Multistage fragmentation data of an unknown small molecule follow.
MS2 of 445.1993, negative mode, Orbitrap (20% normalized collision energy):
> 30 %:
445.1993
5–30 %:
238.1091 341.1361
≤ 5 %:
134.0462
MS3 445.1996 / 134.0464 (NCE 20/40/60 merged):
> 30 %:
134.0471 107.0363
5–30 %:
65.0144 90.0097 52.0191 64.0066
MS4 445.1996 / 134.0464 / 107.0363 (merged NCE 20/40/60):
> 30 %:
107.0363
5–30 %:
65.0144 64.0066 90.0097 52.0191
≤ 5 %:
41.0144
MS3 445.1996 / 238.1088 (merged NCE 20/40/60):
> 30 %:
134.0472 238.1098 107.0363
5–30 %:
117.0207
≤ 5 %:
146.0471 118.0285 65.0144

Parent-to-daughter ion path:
C24H25N6O3-, minus C19H21NO3 gives C5H4N5-, minus CHN gives C4H3N4-
C24H25N6O3-, minus C11H13NO3 gives C13H12N5-
Question: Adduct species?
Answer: [M-H]-
Question: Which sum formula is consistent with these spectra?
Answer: C24H26N6O3
Question: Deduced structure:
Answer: COc1cc(OC)cc(C(=O)NCCn2ncc3c(NCCc4ccccc4)ncnc32)c1
